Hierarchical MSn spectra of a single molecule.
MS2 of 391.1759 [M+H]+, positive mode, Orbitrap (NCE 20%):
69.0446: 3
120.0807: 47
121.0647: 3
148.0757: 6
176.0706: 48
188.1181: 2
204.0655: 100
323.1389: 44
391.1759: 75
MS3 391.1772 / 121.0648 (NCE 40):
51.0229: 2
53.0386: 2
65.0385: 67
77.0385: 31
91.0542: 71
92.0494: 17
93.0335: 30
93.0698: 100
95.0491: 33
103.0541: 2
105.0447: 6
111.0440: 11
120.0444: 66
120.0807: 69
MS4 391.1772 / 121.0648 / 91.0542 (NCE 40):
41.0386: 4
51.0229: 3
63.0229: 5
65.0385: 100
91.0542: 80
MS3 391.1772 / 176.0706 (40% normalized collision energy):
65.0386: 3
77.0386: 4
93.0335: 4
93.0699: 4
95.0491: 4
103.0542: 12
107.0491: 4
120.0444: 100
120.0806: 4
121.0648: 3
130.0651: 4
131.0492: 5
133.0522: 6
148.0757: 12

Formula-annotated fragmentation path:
C22H23N4O3+, minus C14H14N4O2 gives C8H9O+, minus CH2O gives C7H7+
C22H23N4O3+, minus C12H13N3O gives C10H10NO2+
1. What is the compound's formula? C22H22N4O3
2. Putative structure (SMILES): CC1Oc2ccccc2N(CC(=O)NCc2ccccc2Cn2ccnc2)C1=O
